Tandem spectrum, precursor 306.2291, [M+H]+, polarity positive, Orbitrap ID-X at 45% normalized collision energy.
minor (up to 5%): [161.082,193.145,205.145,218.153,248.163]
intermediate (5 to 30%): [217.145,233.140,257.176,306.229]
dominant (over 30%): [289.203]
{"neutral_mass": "305.2216", "candidate_formulas": "C16H27N5O (+0.9 ppm), C16H35NS2 (+2.4 ppm), C13H28FN5O2 (-2.9 ppm), C14H32N3O2P (-4.6 ppm)", "formula": "C16H27N5O", "smiles": "COC1CC(CN)N(c2cc(N3CCC(C)CC3)ncn2)C1"}
